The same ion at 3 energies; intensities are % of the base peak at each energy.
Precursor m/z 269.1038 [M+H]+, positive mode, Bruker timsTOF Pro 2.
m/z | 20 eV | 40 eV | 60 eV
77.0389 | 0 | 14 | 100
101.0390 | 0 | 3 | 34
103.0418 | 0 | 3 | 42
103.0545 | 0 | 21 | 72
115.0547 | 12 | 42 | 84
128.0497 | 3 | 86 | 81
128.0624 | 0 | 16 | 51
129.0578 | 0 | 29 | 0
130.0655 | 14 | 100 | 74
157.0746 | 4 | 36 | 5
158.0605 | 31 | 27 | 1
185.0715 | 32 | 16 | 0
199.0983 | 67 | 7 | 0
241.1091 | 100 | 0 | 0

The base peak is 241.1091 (C13H13N4O+) when the collision energy is low and 77.0389 (C6H5+) when it is high.
Predicted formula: C14H12N4O2
Tentative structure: Cc1nc(Cn2nc(-c3ccccc3)ccc2=O)no1
